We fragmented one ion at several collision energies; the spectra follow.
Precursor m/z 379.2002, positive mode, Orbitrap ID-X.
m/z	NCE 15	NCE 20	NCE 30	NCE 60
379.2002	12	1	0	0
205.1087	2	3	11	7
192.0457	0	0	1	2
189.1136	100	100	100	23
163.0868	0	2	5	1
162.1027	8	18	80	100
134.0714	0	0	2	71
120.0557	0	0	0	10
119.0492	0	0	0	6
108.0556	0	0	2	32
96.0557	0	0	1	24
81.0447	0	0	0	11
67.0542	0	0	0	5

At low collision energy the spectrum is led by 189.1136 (C10H13N4+); at high energy, 162.1027 (C9H12N3+) takes over.
Q: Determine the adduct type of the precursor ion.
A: [M+H]+
Q: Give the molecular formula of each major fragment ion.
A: 205.1087 C10H13N4O+, 189.1136 C10H13N4+, 162.1027 C9H12N3+, 134.0714 C7H8N3+, 120.0557 C6H6N3+, 108.0556 C5H6N3+, 96.0557 C4H6N3+, 81.0447 C4H5N2+
Q: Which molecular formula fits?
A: C19H22N8O
Q: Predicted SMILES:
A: Cc1ccc(-c2nnn(CC(=O)NC3CCCN(c4cccnn4)C3)n2)cc1
